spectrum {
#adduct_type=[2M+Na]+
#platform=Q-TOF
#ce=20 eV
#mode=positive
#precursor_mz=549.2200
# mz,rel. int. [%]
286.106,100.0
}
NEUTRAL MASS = 263.1158
FORMULA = C14H17NO4
